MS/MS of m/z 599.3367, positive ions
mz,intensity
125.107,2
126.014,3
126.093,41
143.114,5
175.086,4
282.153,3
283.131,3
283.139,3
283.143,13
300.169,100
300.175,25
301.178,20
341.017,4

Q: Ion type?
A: [2M+H]+
Q: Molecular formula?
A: C17H21N3O2
Q: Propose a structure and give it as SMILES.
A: C1CC(NC(=O)Cc2ccccc2CC#N)C(C)(C)NC1=O
Q: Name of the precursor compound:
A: 2-[2-(cyanomethyl)phenyl]-N-(2,2-dimethyl-6-oxopiperidin-3-yl)acetamide
Q: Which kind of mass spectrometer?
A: Bruker timsTOF Pro 2
Q: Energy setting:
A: 40 eV
Q: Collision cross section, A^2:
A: 240.5
